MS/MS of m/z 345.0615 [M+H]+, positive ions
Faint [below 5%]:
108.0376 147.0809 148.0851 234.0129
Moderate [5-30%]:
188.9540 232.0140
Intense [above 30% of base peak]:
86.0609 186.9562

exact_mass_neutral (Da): 344.0536. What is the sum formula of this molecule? C14H18BrFN2O2. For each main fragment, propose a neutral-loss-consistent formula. 232.0140 C9H12BrFN+; 186.9562 C7H5BrF+; 86.0609 C4H8NO+. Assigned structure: CCN(Cc1cc(Br)ccc1F)C(=O)C1COCCN1. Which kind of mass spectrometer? Bruker timsTOF Pro 2. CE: 40 eV. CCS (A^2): 172.1.
